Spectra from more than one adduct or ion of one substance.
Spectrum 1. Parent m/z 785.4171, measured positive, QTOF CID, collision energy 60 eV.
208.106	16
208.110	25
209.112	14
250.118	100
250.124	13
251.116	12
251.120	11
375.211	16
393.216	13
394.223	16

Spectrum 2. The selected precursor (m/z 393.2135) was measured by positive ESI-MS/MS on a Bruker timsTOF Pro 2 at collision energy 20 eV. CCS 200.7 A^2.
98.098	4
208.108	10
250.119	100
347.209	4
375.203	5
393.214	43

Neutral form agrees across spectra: 392.2049 from 785.4171 as [2M+H]+, 392.2062 from 393.2135 as [M+H]+.
Which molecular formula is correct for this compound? C19H28N4O5. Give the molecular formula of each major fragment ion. from the [2M+H]+ precursor, 251.116 C11H15N4O3+, 250.118 C12H16N3O3+. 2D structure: Cc1nc(N2CCOCC2)[nH]c(=O)c1CCC(=O)NC1(C(=O)O)CCCCC1.
